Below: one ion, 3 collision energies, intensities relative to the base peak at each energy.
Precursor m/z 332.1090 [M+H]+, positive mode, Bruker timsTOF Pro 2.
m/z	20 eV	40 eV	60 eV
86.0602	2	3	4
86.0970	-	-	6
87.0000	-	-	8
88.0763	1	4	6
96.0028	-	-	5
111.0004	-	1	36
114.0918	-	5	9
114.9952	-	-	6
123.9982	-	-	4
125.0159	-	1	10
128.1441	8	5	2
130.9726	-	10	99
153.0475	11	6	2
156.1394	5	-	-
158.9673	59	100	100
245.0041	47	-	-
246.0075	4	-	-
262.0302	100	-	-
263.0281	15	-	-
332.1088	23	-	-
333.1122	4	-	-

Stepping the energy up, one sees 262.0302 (C10H13ClNO3S+) lose its lead to 158.9673 (C6H4ClOS+).
1. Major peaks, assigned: 262.0302 C10H13ClNO3S+; 245.0041 C10H10ClO3S+; 158.9673 C6H4ClOS+; 130.9726 C5H4ClS+; 111.0004 C6H4Cl+
2. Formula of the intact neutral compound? C15H22ClNO3S
3. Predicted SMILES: CC(C)C(C)NC(=O)C(C)(C)S(=O)(=O)c1ccc(Cl)cc1
